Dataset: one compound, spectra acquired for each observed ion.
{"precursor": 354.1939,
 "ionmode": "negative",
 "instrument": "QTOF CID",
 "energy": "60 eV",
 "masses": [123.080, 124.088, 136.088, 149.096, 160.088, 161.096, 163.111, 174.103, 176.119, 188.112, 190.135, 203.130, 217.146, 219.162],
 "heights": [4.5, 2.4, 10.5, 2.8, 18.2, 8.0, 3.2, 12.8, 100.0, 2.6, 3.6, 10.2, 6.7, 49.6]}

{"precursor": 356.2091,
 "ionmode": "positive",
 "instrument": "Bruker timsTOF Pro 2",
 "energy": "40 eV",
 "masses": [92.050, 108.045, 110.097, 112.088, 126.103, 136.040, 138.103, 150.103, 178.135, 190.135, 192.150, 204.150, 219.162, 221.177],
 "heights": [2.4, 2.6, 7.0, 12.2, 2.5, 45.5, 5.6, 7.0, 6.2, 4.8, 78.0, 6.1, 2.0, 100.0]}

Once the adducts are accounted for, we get 355.2012 from 354.1939 as [M-H]-; 355.2018 from 356.2091 as [M+H]+.
Formula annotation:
C19H25N5O2
Interpreted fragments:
from the [M-H]- precursor, 219.162 C12H19N4-, 176.119 C10H14N3-, 174.103 C10H12N3-, 160.088 C9H10N3-, 136.088 C7H10N3-
Proposed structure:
c1ncc(C(=O)N2CC(c3nc(C(C)C)n[nH]3)C(C3CC3)C2)c(O)c1C
